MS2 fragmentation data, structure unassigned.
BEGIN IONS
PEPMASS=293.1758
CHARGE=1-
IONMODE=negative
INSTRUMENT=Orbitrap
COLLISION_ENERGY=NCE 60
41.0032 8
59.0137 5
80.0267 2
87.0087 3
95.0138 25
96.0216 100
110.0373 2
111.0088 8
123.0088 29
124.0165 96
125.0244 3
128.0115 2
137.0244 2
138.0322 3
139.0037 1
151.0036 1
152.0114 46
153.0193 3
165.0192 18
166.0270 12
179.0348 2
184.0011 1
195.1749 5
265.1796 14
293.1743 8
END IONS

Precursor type [M-H]-; M(neutral) = 293.1758 + 1.0073 = 294.1831 Da.
My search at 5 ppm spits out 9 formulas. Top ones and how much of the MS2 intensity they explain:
C17H26O4 -0.1 ppm, 96%
C15H28F2OS +0.6 ppm, 62%
C10H26N6O2S -2.4 ppm, 30%
C11H27N4O3P +3.4 ppm, 34%
Alternative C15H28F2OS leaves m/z 96.0216 unexplained; C17H26O4 annotates it as C5H4O2-.
Most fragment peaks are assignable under C17H26O4, so it is kept (-0.1 ppm, RDBE 5).
Fragment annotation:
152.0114 C7H4O4-, loss of C10H21
124.0165 C6H4O3-, loss of C11H21O
123.0088 C6H3O3-, loss of C11H22O
96.0216 C5H4O2-, loss of C12H21O2
95.0138 C5H3O2-, loss of C12H22O2
Which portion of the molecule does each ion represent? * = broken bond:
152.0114 *CC1=C(O)C(=O)C=C(O)C1=O
Compound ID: Embelin; molecular formula C17H26O4; SMILES CCCCCCCCCCCC1=C(O)C(=O)C=C(O)C1=O
Natural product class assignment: Polyketides > Aromatic polyketides > Benzoquinones
In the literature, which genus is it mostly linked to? Embelia
